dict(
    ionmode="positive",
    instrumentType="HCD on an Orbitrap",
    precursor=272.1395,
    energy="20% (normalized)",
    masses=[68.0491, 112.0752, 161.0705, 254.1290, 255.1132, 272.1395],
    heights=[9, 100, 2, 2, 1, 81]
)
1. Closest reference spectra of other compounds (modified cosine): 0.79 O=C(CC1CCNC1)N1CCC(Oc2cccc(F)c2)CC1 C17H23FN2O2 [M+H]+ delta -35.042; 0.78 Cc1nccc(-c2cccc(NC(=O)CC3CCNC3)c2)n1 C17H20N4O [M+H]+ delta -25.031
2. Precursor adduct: [M+H]+
3. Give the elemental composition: C15H17N3O2
4. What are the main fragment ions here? 112.0752 C6H10NO+, 68.0491 C4H6N+
5. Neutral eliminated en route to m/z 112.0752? C9H8N2O
6. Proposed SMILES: O=C(CC1CCNC1)Nc1cccc(-c2cnco2)c1
